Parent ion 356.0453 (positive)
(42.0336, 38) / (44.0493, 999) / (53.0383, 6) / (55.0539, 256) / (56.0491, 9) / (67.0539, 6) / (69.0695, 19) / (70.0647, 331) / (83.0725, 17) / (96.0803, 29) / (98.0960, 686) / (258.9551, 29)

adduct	[M+H]+
neutral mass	355.0378
formula	C16H15Cl2NO4
rdbe	9
smiles	CN1CCC(OC(=O)c2cc3cc(Cl)cc(Cl)c3oc2=O)CC1
instrument	Orbitrap ID-X
collision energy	60% (normalized)
